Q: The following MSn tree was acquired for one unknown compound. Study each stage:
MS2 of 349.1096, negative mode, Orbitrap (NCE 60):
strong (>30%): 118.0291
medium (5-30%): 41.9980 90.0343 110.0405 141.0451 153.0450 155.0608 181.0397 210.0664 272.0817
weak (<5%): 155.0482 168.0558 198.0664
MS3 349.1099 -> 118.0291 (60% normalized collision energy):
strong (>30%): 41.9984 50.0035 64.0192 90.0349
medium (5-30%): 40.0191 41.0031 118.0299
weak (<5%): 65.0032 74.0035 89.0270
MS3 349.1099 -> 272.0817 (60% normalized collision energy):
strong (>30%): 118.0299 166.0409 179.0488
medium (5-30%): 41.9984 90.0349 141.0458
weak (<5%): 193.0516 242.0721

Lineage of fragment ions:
C19H14FN4O2- -(C12H10FN3O)-> C7H4NO-
adduct	[M-H]-
formula	C19H15FN4O2
smiles	Cc1nnc(-c2ccc3ccn(CC(=O)Nc4ccccc4F)c3c2)o1
